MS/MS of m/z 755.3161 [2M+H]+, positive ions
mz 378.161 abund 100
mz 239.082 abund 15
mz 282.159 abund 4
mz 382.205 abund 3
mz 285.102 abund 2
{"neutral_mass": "377.1540", "formula": "C22H20FN3O2", "fragments": "378.161 C22H21FN3O2+; 239.082 C14H11N2O2+", "smiles": "c1ccc(F)cc1CCNC(=O)c1ccc(NC(=O)Nc2ccccc2)cc1", "instrument": "Bruker timsTOF Pro 2", "collision_energy": "40 eV", "ccs": "276.7"}
